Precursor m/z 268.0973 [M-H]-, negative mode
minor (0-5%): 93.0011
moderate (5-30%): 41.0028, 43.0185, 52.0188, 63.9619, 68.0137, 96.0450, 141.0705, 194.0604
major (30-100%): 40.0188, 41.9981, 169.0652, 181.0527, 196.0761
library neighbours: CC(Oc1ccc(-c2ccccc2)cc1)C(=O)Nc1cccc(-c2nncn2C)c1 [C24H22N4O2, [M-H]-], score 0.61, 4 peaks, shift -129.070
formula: C16H15NO3
smiles: c1cccc2cc(C(=O)NC3(C(=O)O)CCC3)ccc12
instrument: Orbitrap ID-X
collision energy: NCE 60%
